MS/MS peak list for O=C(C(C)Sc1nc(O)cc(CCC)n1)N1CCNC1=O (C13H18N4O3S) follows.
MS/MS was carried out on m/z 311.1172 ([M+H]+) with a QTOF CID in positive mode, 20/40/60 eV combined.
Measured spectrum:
mass,int
87.055,81
99.056,26
138.092,29
141.067,100
197.075,37
225.070,93
311.117,14
CCS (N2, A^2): 171.1
